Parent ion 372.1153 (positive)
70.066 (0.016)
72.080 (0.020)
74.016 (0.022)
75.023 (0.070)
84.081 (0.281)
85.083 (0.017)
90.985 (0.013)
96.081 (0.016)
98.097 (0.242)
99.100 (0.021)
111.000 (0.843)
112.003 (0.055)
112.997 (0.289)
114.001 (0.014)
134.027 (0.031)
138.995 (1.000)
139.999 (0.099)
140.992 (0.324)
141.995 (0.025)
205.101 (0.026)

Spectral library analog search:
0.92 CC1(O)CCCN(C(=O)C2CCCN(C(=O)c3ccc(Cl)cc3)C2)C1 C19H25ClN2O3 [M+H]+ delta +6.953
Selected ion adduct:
[M+H]+
Formulas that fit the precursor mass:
C17H17F4N3S (+0.2 ppm), C12H15F2N9OS (-2.2 ppm), C16H22ClN3O3S (+2.6 ppm), C15H11F2N9O (+6.9 ppm); 113 CHNOPSFCl formulas within 10 ppm
Deduce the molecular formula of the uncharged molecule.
C16H22ClN3O3S
Major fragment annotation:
138.995 C7H4ClO+, 134.027 C4H8NO2S+, 111.000 C6H4Cl+, 98.097 C6H12N+, 84.081 C5H10N+, 75.023 C6H3+
Predicted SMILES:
O=C(c1cccc(Cl)c1)N1CC(S(=O)(=O)NCCN2CCCC2)C1
Instrument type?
Bruker timsTOF Pro 2
Energy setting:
60 eV
Collision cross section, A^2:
181.7
